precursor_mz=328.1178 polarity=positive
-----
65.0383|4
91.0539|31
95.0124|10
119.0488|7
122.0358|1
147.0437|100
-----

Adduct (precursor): [M+H]+
Determine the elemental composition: C18H17NO5
Which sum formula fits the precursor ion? C18H18NO5+
Annotated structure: COc1ccccc1OCC(=O)NCc1ccc(-c2ccco2)o1
Instrument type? Orbitrap ID-X
Collision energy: NCE 60
